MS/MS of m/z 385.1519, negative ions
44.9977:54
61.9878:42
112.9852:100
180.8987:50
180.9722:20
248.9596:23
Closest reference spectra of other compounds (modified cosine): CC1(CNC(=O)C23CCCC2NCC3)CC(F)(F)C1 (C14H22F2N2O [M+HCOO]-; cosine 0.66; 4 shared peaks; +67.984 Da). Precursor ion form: [M+HCOO]-. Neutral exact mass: 340.1535. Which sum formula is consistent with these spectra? C18H20N4O3. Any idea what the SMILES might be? c1ccc2c(c1)nc(CNC(=O)Cn1cc(OC)c(=O)cc1C)n2C. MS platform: Orbitrap ID-X. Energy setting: NCE 20.
